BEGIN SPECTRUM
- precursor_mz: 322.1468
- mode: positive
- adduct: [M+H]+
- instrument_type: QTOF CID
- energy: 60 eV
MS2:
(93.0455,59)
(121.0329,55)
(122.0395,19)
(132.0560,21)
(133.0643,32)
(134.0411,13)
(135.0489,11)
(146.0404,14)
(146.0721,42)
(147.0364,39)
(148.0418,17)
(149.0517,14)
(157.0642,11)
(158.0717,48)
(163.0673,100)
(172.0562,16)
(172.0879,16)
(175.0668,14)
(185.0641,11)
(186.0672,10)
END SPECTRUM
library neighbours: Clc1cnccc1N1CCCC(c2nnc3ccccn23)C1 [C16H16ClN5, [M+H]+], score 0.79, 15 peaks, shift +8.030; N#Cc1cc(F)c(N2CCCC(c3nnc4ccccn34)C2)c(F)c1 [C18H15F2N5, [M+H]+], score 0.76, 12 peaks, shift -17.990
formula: C18H16FN5
fragments: 163.0673 C9H8FN2+, 158.0717 C9H8N3+, 121.0329 C7H4FN+
smiles: N#Cc1c(F)cccc1N1CCCC(c2nnc3ccccn23)C1
name: 2-fluoro-6-(3-{[1,2,4]triazolo[4,3-a]pyridin-3-yl}piperidin-1-yl)benzonitrile
